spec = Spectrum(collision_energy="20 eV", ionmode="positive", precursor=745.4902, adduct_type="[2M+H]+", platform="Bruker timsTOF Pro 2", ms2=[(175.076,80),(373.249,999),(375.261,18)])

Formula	C22H32N2O3
Fragments	373.249 C22H33N2O3+, 175.076 C11H11O2+
Smiles	CC1CN(C(=O)C(C)(C)C)CC(C)N1C(=O)c1ccc2c(c1)CC(C)(C)O2
